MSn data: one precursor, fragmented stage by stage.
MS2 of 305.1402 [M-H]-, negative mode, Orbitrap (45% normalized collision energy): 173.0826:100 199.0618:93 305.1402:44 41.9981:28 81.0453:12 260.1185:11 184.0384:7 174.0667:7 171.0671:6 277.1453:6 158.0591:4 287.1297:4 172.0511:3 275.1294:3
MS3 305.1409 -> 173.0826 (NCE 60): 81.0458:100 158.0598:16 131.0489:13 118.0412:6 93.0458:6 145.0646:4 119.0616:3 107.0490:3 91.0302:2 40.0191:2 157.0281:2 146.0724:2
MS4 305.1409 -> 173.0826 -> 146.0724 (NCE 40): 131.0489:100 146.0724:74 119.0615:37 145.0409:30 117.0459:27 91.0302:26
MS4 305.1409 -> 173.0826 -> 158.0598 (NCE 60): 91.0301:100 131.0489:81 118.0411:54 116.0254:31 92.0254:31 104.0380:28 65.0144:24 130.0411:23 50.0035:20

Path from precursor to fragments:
C18H17N4O- -(C9H8O)-> C9H9N4- -(CHN)-> C8H8N3-
C18H17N4O- -(C9H8O)-> C9H9N4- -(CH3)-> C8H6N4-
{"formula": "C18H18N4O", "smiles": "Cc1ccc(C)c(C(=O)Nc2ccc(-n3ccnc3C)nc2)c1"}
